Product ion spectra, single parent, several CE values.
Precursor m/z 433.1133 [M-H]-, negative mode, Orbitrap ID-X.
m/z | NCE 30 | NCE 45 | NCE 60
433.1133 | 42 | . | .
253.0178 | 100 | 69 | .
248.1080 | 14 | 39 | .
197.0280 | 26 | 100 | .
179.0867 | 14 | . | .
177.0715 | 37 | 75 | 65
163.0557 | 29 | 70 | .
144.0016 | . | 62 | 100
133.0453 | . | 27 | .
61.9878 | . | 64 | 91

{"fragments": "197.0280 C9H7ClFN2-, 144.0016 C6H4ClFN-, 133.0453 C9H6F-", "formula": "C22H21ClF2N2O3", "name": "N-[1-(4-chloro-3-fluorophenyl)-2-oxopyrrolidin-3-yl]-4-(4-fluorophenyl)oxane-4-carboxamide", "smiles": "O=C1C(NC(=O)C2(c3ccc(F)cc3)CCOCC2)CCN1c1ccc(Cl)c(F)c1"}
